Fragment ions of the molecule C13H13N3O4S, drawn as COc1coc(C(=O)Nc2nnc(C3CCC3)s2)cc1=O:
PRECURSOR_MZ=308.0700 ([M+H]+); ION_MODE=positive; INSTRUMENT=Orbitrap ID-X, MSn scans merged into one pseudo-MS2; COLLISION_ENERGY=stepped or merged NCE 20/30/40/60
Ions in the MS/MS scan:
above 30% of base peak at m/z 112.0153 [C5H4O3+] 127.0387 [C6H7O3+] 308.0698 [C13H14N3O4S+].
5-30% at m/z 55.0177 68.9969 69.0082 71.0126 84.0204 [C4H4O2+] 154.0068 [C5H4N3OS+] 167.0451 182.0381 [C7H8N3OS+] 193.0606 221.0359 221.0920 280.0386 [C11H10N3O4S+] 280.0750 [C12H14N3O3S+].
